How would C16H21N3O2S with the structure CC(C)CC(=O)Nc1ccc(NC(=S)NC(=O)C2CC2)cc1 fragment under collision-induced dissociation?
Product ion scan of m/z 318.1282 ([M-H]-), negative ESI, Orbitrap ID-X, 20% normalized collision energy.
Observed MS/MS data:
57.975|0.080 [CNS-]; 84.045|0.064 [C4H6NO-]; 233.074|1.000 [C12H13N2OS-]; 259.144|0.136; 284.139|0.752; 318.127|0.061 [C16H20N3O2S-]
